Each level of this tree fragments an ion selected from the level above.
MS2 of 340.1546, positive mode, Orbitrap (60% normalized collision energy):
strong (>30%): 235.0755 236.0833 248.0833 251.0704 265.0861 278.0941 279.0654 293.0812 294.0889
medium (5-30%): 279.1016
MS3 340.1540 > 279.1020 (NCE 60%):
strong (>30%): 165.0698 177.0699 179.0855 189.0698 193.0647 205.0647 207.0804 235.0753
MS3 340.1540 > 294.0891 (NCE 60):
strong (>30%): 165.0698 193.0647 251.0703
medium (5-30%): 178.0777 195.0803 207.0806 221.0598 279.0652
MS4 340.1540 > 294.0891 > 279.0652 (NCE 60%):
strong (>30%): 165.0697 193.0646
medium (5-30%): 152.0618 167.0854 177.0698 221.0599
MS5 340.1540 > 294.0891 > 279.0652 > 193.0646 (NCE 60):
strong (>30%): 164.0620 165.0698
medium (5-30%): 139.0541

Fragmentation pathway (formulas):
C20H22NO4+ -(C2H7NO)-> C18H15O3+
C20H22NO4+ -(C2H8N)-> C18H14O4+ -(CH3)-> C17H11O4+
1. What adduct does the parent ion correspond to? [M+H]+
2. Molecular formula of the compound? C20H21NO4
3. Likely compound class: Alkaloids and derivatives > Aporphines
4. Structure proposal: COc1ccc2c(c1OC)CC1c3c(cc4c(c3-2)OCO4)CCN1C
5. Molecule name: Crebanine
6. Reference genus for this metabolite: Stephania
